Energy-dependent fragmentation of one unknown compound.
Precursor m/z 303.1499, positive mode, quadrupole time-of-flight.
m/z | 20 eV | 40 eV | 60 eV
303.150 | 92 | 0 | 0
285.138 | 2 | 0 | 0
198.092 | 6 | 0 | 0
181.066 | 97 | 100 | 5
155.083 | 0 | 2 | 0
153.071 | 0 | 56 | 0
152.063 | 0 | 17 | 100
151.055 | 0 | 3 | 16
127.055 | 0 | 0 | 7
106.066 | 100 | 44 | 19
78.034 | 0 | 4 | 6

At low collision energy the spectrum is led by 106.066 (C7H8N+); at high energy, 152.063 (C12H8+) takes over.
What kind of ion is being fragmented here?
[M+H]+
Give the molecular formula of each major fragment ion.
181.066 C13H9O+; 153.071 C12H9+; 152.063 C12H8+; 151.055 C12H7+; 106.066 C7H8N+
Candidate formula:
C20H18N2O
Best-matching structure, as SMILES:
O=C(NCCc1ccccn1)c1ccc(-c2ccccc2)cc1
